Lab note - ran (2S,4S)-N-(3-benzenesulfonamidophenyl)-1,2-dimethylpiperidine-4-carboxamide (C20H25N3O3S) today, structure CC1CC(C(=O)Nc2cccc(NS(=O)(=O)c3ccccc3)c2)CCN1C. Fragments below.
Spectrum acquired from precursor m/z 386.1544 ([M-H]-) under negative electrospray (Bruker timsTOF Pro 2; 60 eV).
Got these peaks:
mass & Height & label \\
107.062 & 641 & C6H7N2- \\
133.040 & 999 & C7H5N2O- \\
141.001 & 400 & C6H5O2S- \\
156.012 & 234 & C6H6NO2S- \\
181.076 & 234 &  \\
183.093 & 867 & C12H11N2- \\
246.046 & 293 & C12H10N2O2S- \\
246.162 & 381 & C14H20N3O- \\
247.055 & 320 & C12H11N2O2S- \\
273.034 & 400 & C13H9N2O3S- \\
301.066 & 752 & C15H13N2O3S- \\
356.107 & 594 & C18H18N3O3S- \\
CCS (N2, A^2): 191.9
